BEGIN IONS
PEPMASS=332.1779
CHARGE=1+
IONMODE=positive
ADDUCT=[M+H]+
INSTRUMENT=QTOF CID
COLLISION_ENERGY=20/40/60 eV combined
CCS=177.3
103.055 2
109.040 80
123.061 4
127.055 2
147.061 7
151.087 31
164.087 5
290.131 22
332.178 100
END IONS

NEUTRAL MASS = 331.1696
PRECURSOR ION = C18H23FN3O2+
FRAGMENTS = 290.131 C15H17FN3O2+, 164.087 C10H11FN+, 151.087 C8H11N2O+, 147.061 C10H8F+, 109.040 C5H5N2O+
NEUTRAL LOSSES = C3H6 (propene) to 290.131
FORMULA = C18H22FN3O2
GROUPS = amide; alcohol; benzene ring; pyrrolidine; pyrazole; aryl fluoride
NAME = 5-(3-fluorophenyl)-1-[5-methyl-1-(propan-2-yl)-1H-pyrazole-4-carbonyl]pyrrolidin-3-ol
SMILES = Cc1c(C(=O)N2CC(O)CC2c2cccc(F)c2)cnn1C(C)C
